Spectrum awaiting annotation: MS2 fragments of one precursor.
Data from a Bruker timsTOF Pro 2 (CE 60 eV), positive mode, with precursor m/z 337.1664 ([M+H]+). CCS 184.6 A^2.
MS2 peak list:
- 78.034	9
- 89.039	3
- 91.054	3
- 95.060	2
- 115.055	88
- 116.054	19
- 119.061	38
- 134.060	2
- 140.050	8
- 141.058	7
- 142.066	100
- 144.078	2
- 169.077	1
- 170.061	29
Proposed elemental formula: C19H20N4O2
SMILES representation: COC1CC(c2ncc[nH]2)N(C(=O)c2ccc3nccc(C)c3c2)C1
